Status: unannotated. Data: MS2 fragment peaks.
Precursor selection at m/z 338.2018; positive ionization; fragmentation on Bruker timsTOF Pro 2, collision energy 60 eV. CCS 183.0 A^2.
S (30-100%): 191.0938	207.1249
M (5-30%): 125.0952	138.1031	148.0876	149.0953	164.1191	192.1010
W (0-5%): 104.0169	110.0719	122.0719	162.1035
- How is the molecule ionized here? [M+H]+
- What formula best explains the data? C16H27N5OS
- Proposed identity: 5-methyl-N-[2-(propan-2-yl)-5H,6H,7H,8H-[1,2,4]triazolo[1,5-a]pyridin-6-yl]-1,4-thiazepane-4-carboxamide
- Inferred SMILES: n12nc(C(C)C)nc1CCC(NC(=O)N1CCSCCC1C)C2
